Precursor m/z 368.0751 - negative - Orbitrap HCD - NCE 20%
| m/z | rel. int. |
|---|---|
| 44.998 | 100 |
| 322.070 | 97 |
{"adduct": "[M+HCOO]-", "candidate_formulas": "C16H12F3NO3 (-0.1 ppm), C13H22ClNO2S2 (-3.6 ppm), C12H14N5O4P (-4.5 ppm); 41 CHNOPSFCl formulas within 5 ppm", "formula": "C16H12F3NO3", "fragments": "322.070 C16H11F3NO3-, 44.998 CHO2-", "neutral_losses": "CH2O2 (formic acid from the adduct) to 322.070", "groups": "amide; benzene ring; trifluoromethyl", "smiles": "O=C(NCc1cccc(C(F)(F)F)c1)c1ccc2c(c1)OCO2"}
